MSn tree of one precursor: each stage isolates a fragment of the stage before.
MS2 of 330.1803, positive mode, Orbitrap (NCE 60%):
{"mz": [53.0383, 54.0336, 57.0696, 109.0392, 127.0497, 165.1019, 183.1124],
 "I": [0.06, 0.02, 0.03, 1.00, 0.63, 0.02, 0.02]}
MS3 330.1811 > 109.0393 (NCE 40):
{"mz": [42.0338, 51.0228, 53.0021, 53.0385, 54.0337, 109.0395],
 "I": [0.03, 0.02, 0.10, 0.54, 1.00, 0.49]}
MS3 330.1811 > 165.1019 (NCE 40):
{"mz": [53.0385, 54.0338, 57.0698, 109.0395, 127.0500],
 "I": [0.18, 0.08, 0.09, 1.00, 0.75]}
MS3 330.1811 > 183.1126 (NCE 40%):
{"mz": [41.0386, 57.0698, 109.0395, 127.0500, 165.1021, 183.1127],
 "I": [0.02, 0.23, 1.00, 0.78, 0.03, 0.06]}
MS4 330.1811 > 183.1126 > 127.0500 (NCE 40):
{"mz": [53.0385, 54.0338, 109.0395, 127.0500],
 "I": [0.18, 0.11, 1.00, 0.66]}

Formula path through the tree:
C18H24N3O3+ -(C13H19NO2)-> C5H5N2O+
C18H24N3O3+ -(C9H11NO2)-> C9H13N2O+
{"adduct": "[M+H]+", "formula": "C18H23N3O3", "smiles": "CCC(C)n1nc(C(=O)N2CCOc3ccc(OC)cc32)cc1C", "name": "4-[1-(butan-2-yl)-5-methyl-1H-pyrazole-3-carbonyl]-6-methoxy-3,4-dihydro-2H-1,4-benzoxazine"}
